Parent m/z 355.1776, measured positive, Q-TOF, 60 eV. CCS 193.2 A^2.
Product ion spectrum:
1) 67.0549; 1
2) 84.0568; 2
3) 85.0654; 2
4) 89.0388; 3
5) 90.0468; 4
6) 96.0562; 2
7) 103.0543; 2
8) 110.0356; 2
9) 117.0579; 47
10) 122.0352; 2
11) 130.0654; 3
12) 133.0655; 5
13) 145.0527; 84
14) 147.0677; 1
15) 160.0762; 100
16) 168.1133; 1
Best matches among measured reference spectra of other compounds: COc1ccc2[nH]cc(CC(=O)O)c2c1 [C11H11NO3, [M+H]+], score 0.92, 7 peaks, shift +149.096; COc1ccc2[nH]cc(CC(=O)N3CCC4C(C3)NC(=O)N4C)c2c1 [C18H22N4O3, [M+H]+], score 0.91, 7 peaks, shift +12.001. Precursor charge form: [M+H]+. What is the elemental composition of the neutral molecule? C19H22N4O3. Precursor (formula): C19H23N4O3+. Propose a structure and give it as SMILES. COc1ccc2[nH]cc(CC(=O)Nc3cnn(CC4CCCO4)c3)c2c1.
